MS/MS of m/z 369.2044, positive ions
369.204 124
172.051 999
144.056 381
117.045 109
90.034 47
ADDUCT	[M+H]+
CANDIDATE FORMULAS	C18H29ClN4O2 (-2.1 ppm), C19H24N6O2 (+2.9 ppm), C17H23F3N6 (+9.5 ppm); 53 CHNOPSFCl formulas within 10 ppm
FORMULA	C19H24N6O2
NAME	2-(2-methylpropyl)-7-[4-(1H-1,2,4-triazol-5-yl)benzoyl]-octahydroimidazo[1,5-a]pyrazin-3-one
SMILES	CC(C)CN1CC2CN(C(=O)c3ccc(-c4ncn[nH]4)cc3)CCN2C1=O
INSTRUMENT	Bruker timsTOF Pro 2
COLLISION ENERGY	20/40/60 eV combined
CCS	196.4
